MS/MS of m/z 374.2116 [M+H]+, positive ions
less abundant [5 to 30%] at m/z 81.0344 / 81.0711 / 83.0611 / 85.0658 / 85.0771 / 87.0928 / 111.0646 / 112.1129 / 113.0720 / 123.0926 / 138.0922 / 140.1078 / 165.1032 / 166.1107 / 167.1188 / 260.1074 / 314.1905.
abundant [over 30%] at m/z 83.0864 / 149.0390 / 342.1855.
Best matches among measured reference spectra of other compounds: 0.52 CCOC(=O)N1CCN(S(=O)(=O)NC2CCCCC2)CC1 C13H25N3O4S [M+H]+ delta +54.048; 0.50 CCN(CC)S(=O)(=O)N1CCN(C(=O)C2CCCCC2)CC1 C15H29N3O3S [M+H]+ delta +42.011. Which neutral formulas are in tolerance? C16H29FN5O2P (+0.1 ppm), C12H26F3N7O3 (-1.6 ppm), C17H31N3O4S (+2.1 ppm), C22H31NO2S (-8.6 ppm); 53 CHNOPSFCl formulas within 10 ppm. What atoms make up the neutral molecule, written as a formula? C17H31N3O4S. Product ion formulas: 342.1855 C16H28N3O3S+, 260.1074 C10H18N3O3S+, 167.1188 C9H15N2O+, 113.0720 C5H9N2O+, 83.0864 C6H11+. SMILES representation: COC(C(=O)N1CCN(S(=O)(=O)N(C)C2CCCCC2)CC1)C1CC1. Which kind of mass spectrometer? Bruker timsTOF Pro 2. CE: 40 eV. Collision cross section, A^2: 187.7.
